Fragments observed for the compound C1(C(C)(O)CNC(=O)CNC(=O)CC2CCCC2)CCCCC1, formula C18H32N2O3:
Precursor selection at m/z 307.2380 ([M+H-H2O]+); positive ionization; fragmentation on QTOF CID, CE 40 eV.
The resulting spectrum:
111.0810:100[C7H11O+] 83.0862:90[C6H11+] 81.0706:81[C6H9+] 123.1176:61[C9H15+] 140.1440:49[C9H18N+] 140.1082:17[C8H14NO+] 152.1438:9[C10H18N+] 168.1033:5[C9H14NO2+] 197.1656:5[C11H21N2O+] 75.0562:4[C2H7N2O+]
CCS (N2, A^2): 184.1
